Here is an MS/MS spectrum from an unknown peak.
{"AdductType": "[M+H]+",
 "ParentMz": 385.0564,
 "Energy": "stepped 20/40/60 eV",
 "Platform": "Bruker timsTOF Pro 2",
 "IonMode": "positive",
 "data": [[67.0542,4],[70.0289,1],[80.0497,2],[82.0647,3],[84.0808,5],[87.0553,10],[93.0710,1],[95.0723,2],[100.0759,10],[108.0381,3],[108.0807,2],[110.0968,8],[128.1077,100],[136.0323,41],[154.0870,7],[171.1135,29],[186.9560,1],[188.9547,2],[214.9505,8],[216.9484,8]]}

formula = C16H18BrFN2O3
smiles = O=C(NC1COc2cc(F)c(Br)cc21)N1CCOCC2(CC2)C1
name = N-(5-bromo-6-fluoro-2,3-dihydro-1-benzofuran-3-yl)-5-oxa-8-azaspiro[2.6]nonane-8-carboxamide
